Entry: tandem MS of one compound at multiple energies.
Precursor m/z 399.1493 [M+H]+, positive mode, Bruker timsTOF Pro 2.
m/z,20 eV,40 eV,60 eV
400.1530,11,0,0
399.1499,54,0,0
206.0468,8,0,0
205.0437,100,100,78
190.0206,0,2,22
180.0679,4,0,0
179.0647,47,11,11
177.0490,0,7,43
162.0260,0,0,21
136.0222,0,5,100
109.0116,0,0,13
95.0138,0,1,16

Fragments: 205.0437 C10H9N2OS+; 190.0206 C9H6N2OS+; 179.0647 C9H11N2S+; 177.0490 C9H9N2S+; 162.0260 C8H6N2S+; 95.0138 C5H3O2+
Formula: C20H22N4O3S
Smiles: Cc1nc(-c2cc(C(=O)NC3CCN(C(=O)c4ccco4)CC3)n(C)c2)cs1
